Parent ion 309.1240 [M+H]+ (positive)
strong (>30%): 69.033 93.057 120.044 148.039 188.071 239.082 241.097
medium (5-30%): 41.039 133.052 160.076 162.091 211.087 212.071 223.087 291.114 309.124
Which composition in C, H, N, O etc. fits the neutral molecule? C18H16N2O3
Fragment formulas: 188.071 C11H10NO2+; 148.039 C8H6NO2+; 120.044 C7H6NO+; 93.057 C6H7N+; 69.033 C4H5O+
Structural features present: amide, lactam, benzene ring
Identify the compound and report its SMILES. N1C(=O)c2cc(NC(=O)C3CC3)ccc2Oc2ccc(C)cc21
MS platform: Orbitrap ID-X
CE: NCE 45
